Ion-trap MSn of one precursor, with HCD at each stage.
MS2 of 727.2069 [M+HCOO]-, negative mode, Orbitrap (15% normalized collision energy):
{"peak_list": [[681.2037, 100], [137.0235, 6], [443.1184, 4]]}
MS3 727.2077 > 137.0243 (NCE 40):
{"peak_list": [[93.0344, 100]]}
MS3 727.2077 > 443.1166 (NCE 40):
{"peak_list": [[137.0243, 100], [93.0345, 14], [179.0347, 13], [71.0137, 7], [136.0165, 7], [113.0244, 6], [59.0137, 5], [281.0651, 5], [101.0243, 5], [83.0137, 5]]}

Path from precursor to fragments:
C32H39O19- -(C25H34O16)-> C7H5O3-
C32H39O19- -(C13H16O7)-> C19H23O12-
1. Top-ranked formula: C31H38O17
2. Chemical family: Cinnamic acids and derivatives / Hydroxycinnamic acids and derivatives
3. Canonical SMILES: c1(C(=O)OCC2OC(OC3(CO)OC(CO)C(O)C3OC(=O)C=Cc3cc(OC)c(OC)c(OC)c3)C(O)C(O)C2O)ccc(O)cc1
4. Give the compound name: Tenuifoliside A
